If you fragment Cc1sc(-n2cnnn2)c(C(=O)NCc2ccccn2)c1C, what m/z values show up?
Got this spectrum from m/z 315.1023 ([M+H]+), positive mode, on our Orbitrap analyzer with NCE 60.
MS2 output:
65.038   30%
80.049   19% C5H6N+
92.049   28% C6H6N+
93.057   23% C6H7N+
97.010   7%
109.076   8% C6H9N2+
110.060   100%
124.021   7% C6H6NS+
126.037   13% C6H8NS+
151.032   8%
152.016   6% C7H6NOS+
153.048   5%
154.032   6% C7H8NOS+
165.048   8%
179.027   10%
180.022   6%
